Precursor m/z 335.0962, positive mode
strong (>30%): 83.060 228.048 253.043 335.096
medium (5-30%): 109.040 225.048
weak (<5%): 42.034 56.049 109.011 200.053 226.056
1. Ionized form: [M+H]+
2. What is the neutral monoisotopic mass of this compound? 334.0888
3. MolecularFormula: C18H14N4OS
4. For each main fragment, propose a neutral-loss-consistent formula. 253.043 C14H9N2OS+; 225.048 C13H9N2S+; 109.040 C5H5N2O+; 83.060 C4H7N2+
5. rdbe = 14
6. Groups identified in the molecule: amide; benzene ring; pyrazole; thiazole
7. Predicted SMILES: Cn1nccc1C(=O)Nc1ccc(-c2nc3ccccc3s2)cc1
8. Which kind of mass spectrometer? Orbitrap ID-X
9. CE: NCE 45
